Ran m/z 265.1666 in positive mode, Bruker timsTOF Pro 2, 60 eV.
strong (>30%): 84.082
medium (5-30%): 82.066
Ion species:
[M+H]+
Neutral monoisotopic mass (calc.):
264.1586
Assign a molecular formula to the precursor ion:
C13H21N4O2+
Best-fit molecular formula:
C13H20N4O2
How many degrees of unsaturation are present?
6
Annotated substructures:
amide; secondary amine; pyrrolidine
Which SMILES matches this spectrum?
Cc1noc(C2CCN(C(=O)C3(C)CCCN3)C2)n1
